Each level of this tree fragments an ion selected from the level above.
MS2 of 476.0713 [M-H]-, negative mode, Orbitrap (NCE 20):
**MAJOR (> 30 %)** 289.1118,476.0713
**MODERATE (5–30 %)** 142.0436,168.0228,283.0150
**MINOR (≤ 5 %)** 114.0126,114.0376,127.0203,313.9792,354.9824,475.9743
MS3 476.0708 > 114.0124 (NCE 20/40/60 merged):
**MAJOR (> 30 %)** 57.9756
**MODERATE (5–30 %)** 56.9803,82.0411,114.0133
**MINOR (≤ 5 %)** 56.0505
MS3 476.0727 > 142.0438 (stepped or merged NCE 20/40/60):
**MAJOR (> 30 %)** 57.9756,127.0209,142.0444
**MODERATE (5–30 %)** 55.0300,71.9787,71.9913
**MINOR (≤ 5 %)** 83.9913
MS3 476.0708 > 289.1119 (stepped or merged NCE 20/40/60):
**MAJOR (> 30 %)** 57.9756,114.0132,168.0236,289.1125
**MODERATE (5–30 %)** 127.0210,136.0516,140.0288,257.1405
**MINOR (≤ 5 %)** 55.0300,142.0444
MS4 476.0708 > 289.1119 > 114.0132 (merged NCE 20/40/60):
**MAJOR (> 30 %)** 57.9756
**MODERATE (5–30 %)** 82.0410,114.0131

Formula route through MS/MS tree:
C21H20Cl2N5O2S- -(C18H16Cl2N2O2)-> C3H4N3S-
C21H20Cl2N5O2S- -(C16H12Cl2N2O2)-> C5H8N3S-
formula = C21H21Cl2N5O2S
smiles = CC(NC(=O)CSc1nnc(CC(=O)Nc2ccc(Cl)c(Cl)c2)n1C)c1ccccc1
